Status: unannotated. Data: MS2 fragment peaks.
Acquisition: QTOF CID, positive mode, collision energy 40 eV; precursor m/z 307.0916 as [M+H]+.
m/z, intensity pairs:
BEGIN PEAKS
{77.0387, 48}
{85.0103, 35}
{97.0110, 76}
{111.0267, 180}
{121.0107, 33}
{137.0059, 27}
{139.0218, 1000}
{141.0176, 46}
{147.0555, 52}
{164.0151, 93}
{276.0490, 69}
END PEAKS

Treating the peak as [M+H]+ leaves a neutral of 307.0916 - 1.0073 = 306.0843 Da.
formula_candidates=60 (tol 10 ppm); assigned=C15H15FN2O2S; error=+1.6 ppm; rdbe=9
Fragment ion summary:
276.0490 C14H11FNO2S+, loss of methylamine (CH5N)
164.0151 C8H3FNO2+, loss of C7H13NS
147.0555 C8H7N2O+, loss of C7H9FOS
111.0267 C6H7S+, loss of C9H9FN2O2
97.0110 C5H5S+, loss of C10H11FN2O2
85.0103 C4H5S+, loss of C11H11FN2O2
77.0387 C6H5+, loss of C9H11FN2O2S; phenyl
These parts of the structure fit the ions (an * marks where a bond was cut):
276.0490 *C(=O)c1cc(NC(=O)c2sccc2CC)ccc1F
164.0151 *C(=O)Nc1ccc(F)c(C(*)=O)c1
147.0555 *Nc1ccc(*)c(C(=O)NC)c1
111.0267 *c1sccc1CC
Result: 3-ethyl-N-[4-fluoro-3-(methylcarbamoyl)phenyl]thiophene-2-carboxamide | C15H15FN2O2S | CCc1ccsc1C(=O)Nc1ccc(F)c(C(=O)NC)c1
